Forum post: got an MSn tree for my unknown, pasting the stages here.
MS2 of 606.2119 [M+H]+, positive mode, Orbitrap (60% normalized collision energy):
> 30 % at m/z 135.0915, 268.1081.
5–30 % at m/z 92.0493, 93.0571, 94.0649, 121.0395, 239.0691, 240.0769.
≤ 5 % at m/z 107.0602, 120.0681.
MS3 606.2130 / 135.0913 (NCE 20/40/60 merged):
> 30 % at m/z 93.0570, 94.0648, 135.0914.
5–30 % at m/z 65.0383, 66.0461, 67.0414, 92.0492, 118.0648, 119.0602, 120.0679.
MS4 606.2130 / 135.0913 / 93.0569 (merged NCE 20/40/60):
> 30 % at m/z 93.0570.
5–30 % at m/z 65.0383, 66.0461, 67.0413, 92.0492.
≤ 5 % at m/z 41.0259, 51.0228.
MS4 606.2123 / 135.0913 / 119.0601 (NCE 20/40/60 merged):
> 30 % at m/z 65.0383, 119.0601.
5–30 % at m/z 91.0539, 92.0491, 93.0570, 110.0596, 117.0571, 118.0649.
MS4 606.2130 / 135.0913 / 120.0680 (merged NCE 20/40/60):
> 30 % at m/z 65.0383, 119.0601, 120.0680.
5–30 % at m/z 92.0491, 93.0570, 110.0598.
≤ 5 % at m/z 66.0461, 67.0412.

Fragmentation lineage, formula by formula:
C32H28F4N5O3+, minus C24H17F4N3O3 gives C8H11N2+, minus C2H4N gives C6H7N+
C32H28F4N5O3+, minus C24H17F4N3O3 gives C8H11N2+, minus CH4 gives C7H7N2+
C32H28F4N5O3+, minus C24H17F4N3O3 gives C8H11N2+, minus CH3 gives C7H8N2+
Molecular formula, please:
C32H27F4N5O3
SMILES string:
CCOc1ccc(-n2c(C(C)N(Cc3cccnc3)C(=O)Cc3ccc(F)c(C(F)(F)F)c3)nc3ncccc3c2=O)cc1
